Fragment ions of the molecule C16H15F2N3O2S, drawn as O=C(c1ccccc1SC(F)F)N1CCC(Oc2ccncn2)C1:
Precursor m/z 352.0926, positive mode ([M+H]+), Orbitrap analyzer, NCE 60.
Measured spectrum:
[70.0285,8%] / [73.0446,7%] / [80.0493,6%] / [97.0395,33%] / [100.0555,29%] / [109.0105,4%] / [128.0620,4%] / [135.9978,5%] / [137.0055,100%] / [139.0012,8%] / [159.0074,5%] / [161.0419,4%] / [166.9963,14%] / [173.0295,5%] / [187.0025,78%] / [188.0529,12%]
